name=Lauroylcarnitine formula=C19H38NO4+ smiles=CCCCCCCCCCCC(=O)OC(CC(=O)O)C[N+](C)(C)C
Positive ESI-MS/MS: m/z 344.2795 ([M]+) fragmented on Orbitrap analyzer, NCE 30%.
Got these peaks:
Product m/z | Intensity | ion
60.081 | 13 | C3H10N+
85.028 | 100 | C4H5O2+
144.102 | 3 | C7H14NO2+
183.174 | 5 | C12H23O+
285.206 | 7 | C16H29O4+
344.279 | 16 | C19H38NO4+
